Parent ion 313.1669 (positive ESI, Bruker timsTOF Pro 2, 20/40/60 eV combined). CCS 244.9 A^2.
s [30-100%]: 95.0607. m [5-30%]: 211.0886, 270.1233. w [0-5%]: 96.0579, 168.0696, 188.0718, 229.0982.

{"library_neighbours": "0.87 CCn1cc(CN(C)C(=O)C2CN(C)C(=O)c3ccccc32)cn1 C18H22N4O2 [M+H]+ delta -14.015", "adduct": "[M+H]+", "formula": "C17H20N4O2", "smiles": "CN1CC(C(=O)N(C)Cc2cnn(C)c2)c2ccccc2C1=O"}
